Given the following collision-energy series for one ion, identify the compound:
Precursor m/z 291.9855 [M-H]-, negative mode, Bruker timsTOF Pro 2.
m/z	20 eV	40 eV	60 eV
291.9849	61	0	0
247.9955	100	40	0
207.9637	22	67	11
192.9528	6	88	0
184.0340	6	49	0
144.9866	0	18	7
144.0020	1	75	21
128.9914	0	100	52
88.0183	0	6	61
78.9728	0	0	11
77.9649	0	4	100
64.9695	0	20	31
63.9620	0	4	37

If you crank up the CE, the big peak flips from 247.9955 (C9H8ClFNO2S-) to 77.9649 (NO2S-).
For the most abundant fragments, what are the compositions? 247.9955 C9H8ClFNO2S-, 207.9637 C6H4ClFNO2S-, 192.9528 C6H3ClFO2S-, 128.9914 C6H3ClF-, 78.9728 HNO2S-, 77.9649 NO2S-, 64.9695 HO2S-, 63.9620 O2S-
From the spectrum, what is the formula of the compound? C10H9ClFNO4S
Structural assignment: O=C1CC(NS(=O)(=O)c2cc(F)cc(Cl)c2)CO1
